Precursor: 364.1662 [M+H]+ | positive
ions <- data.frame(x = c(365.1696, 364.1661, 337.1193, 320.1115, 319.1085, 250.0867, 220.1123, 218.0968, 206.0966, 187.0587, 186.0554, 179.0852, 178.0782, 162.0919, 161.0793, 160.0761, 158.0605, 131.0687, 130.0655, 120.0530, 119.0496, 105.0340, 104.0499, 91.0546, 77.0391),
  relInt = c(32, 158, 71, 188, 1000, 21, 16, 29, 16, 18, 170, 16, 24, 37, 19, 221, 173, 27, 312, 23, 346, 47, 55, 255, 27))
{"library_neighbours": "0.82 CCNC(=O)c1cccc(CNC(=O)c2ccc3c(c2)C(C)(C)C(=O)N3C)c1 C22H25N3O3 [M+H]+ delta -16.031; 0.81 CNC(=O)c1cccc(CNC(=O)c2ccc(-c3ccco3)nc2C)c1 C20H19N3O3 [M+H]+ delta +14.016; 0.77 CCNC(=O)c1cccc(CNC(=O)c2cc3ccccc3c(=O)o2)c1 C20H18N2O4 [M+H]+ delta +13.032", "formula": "C21H21N3O3", "precursor_ion": "C21H22N3O3+", "fragments": "319.1085 C19H15N2O3+; 186.0554 C11H8NO2+; 160.0761 C10H10NO+; 158.0605 C10H8NO+; 130.0655 C9H8N+; 119.0496 C8H7O+; 104.0499 C7H6N+; 91.0546 C7H7+", "smiles": "CCNC(=O)c1cccc(CNC(=O)c2oc(-c3ccccc3)nc2C)c1", "name": "N-{[3-(ethylcarbamoyl)phenyl]methyl}-4-methyl-2-phenyl-1,3-oxazole-5-carboxamide", "instrument": "Bruker timsTOF Pro 2", "collision_energy": "20/40/60 eV combined", "ccs": "185.7"}
